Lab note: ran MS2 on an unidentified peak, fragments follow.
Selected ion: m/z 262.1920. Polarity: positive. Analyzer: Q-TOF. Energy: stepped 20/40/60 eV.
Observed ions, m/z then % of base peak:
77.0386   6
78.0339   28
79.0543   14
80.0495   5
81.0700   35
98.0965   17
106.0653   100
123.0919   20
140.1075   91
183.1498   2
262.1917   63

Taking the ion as [M+H]+, the neutral mass is 262.1920 - 1.0073 = 261.1847 Da.
Neutral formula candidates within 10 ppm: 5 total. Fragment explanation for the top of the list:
C12H24FN3O2 -2.0 ppm, 45%
C15H23N3O +2.3 ppm, 100%
C13H28NO2P -4.0 ppm, 45%
C14H28ClNO -4.7 ppm, 5%
C8H20FN9 +8.2 ppm, 28%
Taking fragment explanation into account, C15H23N3O ranks highest (+2.3 ppm; RDBE 6).
My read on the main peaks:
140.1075 C8H14NO+, loss of C7H10N2
123.0919 C7H11N2+, loss of C8H13NO
106.0653 C7H8N+, loss of C8H16N2O
98.0965 C6H12N+, loss of C9H12N2O
81.0700 C6H9+, loss of C9H15N3O
79.0543 C6H7+, loss of C9H17N3O
78.0339 C5H4N+, loss of C10H20N2O
Fragments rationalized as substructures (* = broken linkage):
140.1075 *C1CCC(NC(C)=O)CC1
123.0919 *NC(C)c1ccccn1
106.0653 *C(C)c1ccccn1
81.0700 *C1CCC(*)CC1
Correct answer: CC(NC1CCC(NC(C)=O)CC1)c1ccccn1 with formula C15H23N3O
